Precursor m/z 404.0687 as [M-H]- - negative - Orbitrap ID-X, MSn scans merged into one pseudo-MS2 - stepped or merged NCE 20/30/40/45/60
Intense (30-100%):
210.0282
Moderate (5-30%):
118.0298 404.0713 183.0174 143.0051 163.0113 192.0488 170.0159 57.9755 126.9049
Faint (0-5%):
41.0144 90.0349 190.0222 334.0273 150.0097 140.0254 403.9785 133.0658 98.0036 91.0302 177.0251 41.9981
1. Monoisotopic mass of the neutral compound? 405.0759
2. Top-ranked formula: C19H14F3N3O2S
3. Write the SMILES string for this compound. CC1(C)C(=O)N(c2ccc(C#N)c(C(F)(F)F)c2)C(=S)N1c1ccc(O)cc1
